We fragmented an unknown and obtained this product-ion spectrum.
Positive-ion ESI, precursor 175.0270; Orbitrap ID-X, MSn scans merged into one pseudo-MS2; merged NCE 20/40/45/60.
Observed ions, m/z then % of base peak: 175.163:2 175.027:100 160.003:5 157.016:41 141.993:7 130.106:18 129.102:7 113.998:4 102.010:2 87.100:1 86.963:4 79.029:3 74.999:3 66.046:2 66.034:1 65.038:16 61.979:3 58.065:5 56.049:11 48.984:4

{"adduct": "[M+H]+", "formula": "C6H7ClN2O2", "smiles": "c1(C(=O)O)n[nH]c(CC)c1Cl"}
